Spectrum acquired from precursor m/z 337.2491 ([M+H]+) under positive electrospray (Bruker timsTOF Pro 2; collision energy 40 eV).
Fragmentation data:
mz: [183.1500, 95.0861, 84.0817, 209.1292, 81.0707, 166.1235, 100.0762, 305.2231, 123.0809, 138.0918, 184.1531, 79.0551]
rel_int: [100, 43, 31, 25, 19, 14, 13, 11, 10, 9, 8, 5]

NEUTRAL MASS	336.2413
PRECURSOR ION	C19H33N2O3+
DIAGNOSTIC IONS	84.0817 = tetrahydropyridinium (piperidine type)
FORMULA	C19H32N2O3
RDBE	5
SMILES	COC1CCCC(CC(=O)N2CCC(N3CCCCC3=O)CC2)C1
NAME	1'-[2-(3-methoxycyclohexyl)acetyl]-[1,4'-bipiperidin]-2-one
